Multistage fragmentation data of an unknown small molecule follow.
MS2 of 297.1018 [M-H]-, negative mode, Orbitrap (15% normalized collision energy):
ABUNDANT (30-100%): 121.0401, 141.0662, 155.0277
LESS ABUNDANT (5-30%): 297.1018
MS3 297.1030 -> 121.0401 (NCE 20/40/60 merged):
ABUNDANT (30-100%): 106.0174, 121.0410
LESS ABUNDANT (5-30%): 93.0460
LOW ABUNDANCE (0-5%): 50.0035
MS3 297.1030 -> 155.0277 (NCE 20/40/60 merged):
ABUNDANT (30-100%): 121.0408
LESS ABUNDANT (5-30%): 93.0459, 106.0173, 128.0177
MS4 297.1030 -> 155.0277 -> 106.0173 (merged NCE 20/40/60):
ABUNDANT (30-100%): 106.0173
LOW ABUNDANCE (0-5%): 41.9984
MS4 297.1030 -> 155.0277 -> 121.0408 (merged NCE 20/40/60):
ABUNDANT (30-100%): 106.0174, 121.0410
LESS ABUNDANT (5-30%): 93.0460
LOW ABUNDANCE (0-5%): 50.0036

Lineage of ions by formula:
C12H17N4O3S- -(C6H12N2O2S)-> C6H5N2O-
C12H17N4O3S- -(C6H10N2O2)-> C6H7N2OS- -(H2S)-> C6H5N2O-
{"formula": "C12H18N4O3S", "smiles": "CNC(=O)c1ccsc1NC(=O)NC(C(N)=O)C(C)C"}
